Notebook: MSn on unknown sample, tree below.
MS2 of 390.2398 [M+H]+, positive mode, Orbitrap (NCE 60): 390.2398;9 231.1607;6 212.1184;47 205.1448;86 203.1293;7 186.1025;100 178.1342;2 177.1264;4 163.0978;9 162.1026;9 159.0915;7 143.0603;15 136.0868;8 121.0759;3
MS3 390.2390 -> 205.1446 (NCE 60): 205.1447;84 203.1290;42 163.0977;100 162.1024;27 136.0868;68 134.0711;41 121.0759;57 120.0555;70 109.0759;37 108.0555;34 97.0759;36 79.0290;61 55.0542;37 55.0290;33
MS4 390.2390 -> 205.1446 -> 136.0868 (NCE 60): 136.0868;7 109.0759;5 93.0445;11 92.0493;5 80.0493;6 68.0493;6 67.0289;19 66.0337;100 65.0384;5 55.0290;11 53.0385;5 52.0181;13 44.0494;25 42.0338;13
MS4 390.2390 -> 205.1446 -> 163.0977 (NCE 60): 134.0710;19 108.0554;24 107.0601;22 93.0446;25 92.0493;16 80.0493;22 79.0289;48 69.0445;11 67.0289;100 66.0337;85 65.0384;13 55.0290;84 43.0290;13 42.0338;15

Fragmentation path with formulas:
C22H28N7+ -(C11H11N3)-> C11H17N4+ -(C4H7N)-> C7H10N3+
C22H28N7+ -(C11H11N3)-> C11H17N4+ -(C3H6)-> C8H11N4+
FORMULA	C22H27N7
SMILES	Cc1cc(N2CCN(c3nc4ccccc4nc3C)CC2)nc(N2CCCC2)n1
